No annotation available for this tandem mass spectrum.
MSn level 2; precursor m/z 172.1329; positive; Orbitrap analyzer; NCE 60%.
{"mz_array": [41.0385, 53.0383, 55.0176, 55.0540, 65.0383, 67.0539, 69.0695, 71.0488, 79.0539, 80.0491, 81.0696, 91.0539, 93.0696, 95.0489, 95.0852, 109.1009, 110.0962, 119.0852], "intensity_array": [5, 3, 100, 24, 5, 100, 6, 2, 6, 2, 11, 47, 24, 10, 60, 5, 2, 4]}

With [M+H]+ as the ion type, we get M = 172.1329 - 1.0073 = 171.1256.
No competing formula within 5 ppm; C9H17NO2 fits at -1.8 ppm with RDBE 2.
Key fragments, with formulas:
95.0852 C7H11+, loss of C2H7NO2
95.0489 C6H7O+, loss of C3H11NO
93.0696 C7H9+, loss of C2H9NO2
81.0696 C6H9+, loss of C3H9NO2
67.0539 C5H7+, loss of C4H11NO2
55.0540 C4H7+, loss of C5H11NO2
55.0176 C3H3O+, loss of C6H15NO
Explained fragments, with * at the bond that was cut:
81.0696 *C1(*)CCCCC1
67.0539 *CCCCC*
We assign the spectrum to gabapentin, formula C9H17NO2, SMILES NCC1(CC(=O)O)CCCCC1.
